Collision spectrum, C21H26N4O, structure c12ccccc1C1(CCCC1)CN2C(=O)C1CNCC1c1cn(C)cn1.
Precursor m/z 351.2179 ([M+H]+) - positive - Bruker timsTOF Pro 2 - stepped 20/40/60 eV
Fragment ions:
{"mz": [83.061, 94.066, 95.061, 106.066, 108.081, 109.077, 120.069, 121.076, 123.092, 124.088, 133.076, 135.092, 149.071, 150.103, 161.071, 178.098, 186.128, 322.192, 333.208, 351.219], "intensity": [3, 12, 9, 4, 14, 7, 14, 9, 2, 3, 12, 57, 8, 9, 6, 63, 5, 2, 3, 100], "ion": ["C4H7N2+", "C6H8N+", "C5H7N2+", "C7H8N+", "C7H10N+", "C6H9N2+", "C7H8N2+", "C7H9N2+", "C7H11N2+", "C6H10N3+", "C8H9N2+", "C8H11N2+", "C8H9N2O+", "C8H12N3+", "C9H9N2O+", "C9H12N3O+", "C13H16N+", "C20H24N3O+", "C21H25N4+", "C21H27N4O+"]}
Ion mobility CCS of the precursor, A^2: 190.3
